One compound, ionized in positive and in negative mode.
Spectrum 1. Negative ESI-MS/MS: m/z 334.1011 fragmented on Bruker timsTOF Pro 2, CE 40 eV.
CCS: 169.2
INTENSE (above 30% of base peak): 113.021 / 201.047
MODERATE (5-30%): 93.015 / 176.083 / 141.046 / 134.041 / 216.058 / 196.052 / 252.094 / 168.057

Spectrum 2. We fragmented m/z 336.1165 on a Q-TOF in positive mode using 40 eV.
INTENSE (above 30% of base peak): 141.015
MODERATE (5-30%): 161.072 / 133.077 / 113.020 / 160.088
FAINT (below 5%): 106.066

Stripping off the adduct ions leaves 335.1084 from 334.1011 as [M-H]-; 335.1092 from 336.1165 as [M+H]+.
Q: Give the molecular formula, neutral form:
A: C16H15F2N3O3
Q: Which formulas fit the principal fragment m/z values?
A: from the [M+H]+ precursor, 141.015 C7H3F2O+, 113.020 C6H3F2+
Q: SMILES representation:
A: O=C(O)c1cn[nH]c1C1CCCCN1C(=O)c1cccc(F)c1F
